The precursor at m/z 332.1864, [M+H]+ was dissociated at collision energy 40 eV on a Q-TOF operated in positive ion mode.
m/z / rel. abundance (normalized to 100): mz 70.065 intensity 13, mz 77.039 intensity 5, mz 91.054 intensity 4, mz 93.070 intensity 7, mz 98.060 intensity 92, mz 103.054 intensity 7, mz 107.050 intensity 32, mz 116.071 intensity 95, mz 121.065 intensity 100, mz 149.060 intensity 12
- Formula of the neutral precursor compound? C19H25NO4
- SMILES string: O=C(O)C1CCN(C(=O)CCc2cccc(OC3CCCC3)c2)C1
